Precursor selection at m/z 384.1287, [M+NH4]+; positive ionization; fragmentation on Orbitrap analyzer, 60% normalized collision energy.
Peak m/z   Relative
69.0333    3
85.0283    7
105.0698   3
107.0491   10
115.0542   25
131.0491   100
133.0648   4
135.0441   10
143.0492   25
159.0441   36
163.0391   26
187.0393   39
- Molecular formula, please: C17H18O9
- Predicted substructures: carboxylic acid; alcohol; glycoside; benzene ring; furan
- SMILES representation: O=C(O)C=Cc1ccc2occc2c1OC1OC(CO)C(O)C(O)C1O
